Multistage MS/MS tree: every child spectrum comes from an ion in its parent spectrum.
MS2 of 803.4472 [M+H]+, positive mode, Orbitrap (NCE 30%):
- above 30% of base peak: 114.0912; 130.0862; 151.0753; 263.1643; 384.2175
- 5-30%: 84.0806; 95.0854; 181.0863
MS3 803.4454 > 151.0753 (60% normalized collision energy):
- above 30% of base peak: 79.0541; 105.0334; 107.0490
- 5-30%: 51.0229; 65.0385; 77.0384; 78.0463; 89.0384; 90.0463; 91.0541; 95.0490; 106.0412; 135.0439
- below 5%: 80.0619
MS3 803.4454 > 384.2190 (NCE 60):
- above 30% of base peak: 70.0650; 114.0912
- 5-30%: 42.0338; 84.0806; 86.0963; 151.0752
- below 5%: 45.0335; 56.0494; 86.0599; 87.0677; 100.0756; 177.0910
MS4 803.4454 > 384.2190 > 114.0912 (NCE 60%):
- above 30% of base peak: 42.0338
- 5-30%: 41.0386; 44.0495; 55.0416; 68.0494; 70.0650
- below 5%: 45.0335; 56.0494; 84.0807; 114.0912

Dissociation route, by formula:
C46H63N2O10+ -(C37H52N2O8)-> C9H11O2+
C46H63N2O10+ -(C23H33NO6)-> C23H30NO4+ -(C17H18O3)-> C6H12NO+
{"formula": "C46H62N2O10", "name": "SAFit2", "smiles": "COc1ccc(CCC(OC(=O)C2CCCCN2C(=O)C(c2cc(OC)c(OC)c(OC)c2)C2CCCCC2)c2cccc(OCCN3CCOCC3)c2)cc1OC"}
